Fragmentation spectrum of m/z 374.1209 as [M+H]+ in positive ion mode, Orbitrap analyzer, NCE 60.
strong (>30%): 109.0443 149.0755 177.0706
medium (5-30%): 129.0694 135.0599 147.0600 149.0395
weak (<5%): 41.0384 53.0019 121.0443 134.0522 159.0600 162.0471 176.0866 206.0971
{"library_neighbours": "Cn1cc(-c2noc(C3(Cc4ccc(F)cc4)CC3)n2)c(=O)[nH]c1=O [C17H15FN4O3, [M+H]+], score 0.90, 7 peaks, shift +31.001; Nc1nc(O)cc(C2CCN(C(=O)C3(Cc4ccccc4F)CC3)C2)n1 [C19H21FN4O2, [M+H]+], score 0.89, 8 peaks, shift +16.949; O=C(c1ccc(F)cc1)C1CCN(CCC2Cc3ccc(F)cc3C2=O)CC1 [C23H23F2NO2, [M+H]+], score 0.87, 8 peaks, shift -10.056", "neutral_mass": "373.1148", "formula": "C20H20FNO3S", "precursor_ion": "C20H21FNO3S+", "diagnostic_ions": "109.0443 = fluorobenzyl", "rdbe": "11", "class": "Thienopyridines", "name": "Prasugrel", "smiles": "CC(=O)Oc1cc2c(s1)CCN(C(C(=O)C1CC1)c1ccccc1F)C2"}
